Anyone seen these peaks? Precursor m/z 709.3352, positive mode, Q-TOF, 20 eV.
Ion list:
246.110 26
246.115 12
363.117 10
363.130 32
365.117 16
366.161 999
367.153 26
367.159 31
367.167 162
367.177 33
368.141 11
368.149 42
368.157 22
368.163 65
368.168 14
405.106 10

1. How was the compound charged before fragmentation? [2M+Na]+
2. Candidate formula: C19H25N3OS
3. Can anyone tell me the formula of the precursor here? C38H50N6NaO2S2+
4. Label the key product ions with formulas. 366.161 C19H25N3NaOS+
